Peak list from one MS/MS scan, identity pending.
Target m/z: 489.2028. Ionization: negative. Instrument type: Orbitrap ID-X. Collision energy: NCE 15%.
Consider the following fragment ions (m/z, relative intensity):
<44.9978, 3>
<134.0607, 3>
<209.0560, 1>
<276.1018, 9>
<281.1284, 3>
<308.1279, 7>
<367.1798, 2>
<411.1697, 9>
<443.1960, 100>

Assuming [M+HCOO]-, what neutral mass results? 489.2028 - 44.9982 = 444.2046 Da.
Only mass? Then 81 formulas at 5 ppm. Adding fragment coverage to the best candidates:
C17H26F2N8O4 +0.2 ppm, 100%
C27H28N2O4 -0.7 ppm, 100%
C19H32N4O6S +0.8 ppm, 100%
C22H29ClN6O2 +1.2 ppm, 100%
C21H29N6O3P +1.6 ppm, 100%
Result: C27H28N2O4 (-0.7 ppm, RDBE 15). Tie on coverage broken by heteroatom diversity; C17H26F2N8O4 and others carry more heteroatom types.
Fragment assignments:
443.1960 C27H27N2O4-, loss of formic acid from the adduct (CH2O2)
411.1697 C26H23N2O3-, loss of C2H6O3
308.1279 C19H18NO3-, loss of C9H11NO3
276.1018 C18H14NO2-, loss of C10H15NO4
134.0607 C8H8NO-, loss of C20H21NO5
Substructures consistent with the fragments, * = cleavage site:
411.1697 *C(=O)C(Cc1ccccc1)NC(=O)C(Cc1ccccc1)NC(=O)c1ccc(C)cc1
308.1279 *C(Cc1ccccc1)C(=O)NC(Cc1ccccc1)C(=O)OC
276.1018 *C(=O)C(Cc1ccccc1)NC(=O)C(*)Cc1ccccc1
134.0607 *NC(=O)c1ccc(C)cc1
The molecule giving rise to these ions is COC(=O)C(Cc1ccccc1)NC(=O)C(Cc1ccccc1)NC(=O)c1ccc(C)cc1 (C27H28N2O4).
Note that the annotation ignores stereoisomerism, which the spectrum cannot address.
